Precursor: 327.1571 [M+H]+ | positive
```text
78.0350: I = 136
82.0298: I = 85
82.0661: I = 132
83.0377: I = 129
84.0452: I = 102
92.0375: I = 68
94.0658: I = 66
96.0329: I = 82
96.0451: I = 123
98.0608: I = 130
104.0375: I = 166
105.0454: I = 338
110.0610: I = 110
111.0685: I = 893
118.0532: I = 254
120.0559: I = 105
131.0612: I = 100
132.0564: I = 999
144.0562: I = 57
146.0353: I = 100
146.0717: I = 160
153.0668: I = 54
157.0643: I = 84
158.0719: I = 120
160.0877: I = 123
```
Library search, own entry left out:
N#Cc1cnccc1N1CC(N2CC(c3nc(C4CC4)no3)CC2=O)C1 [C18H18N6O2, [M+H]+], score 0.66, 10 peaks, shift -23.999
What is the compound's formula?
C16H18N6O2
Assign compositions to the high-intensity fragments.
146.0717 C8H8N3+; 132.0564 C7H6N3+; 118.0532 C7H6N2+; 105.0454 C6H5N2+; 104.0375 C6H4N2+; 98.0608 C5H8NO+; 82.0661 C5H8N+; 78.0350 C5H4N+
Structure, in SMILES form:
Cc1noc(C2COCCN2C2CN(c3ccncc3C#N)C2)n1
Instrument:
Bruker timsTOF Pro 2
Which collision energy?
60 eV
CCS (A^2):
180.4
